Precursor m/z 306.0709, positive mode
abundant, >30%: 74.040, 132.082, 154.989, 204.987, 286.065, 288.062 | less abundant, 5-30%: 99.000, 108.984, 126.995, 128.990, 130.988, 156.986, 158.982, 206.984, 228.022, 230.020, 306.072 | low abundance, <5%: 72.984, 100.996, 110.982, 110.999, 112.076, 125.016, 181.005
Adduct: [M+H]+
Formula: C13H14ClF2NO3
Fragments: 286.065 C13H14ClFNO3+, 228.022 C10H8ClFNO2+, 204.987 C8H4ClF2O2+, 154.989 C7H4ClO2+, 128.990 C6H3ClF+
Smiles: CC1COCCN1C(=O)c1cc(Cl)ccc1OC(F)F
Instrument: Bruker timsTOF Pro 2
Collision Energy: stepped 20/40/60 eV
Ccs: 160.0
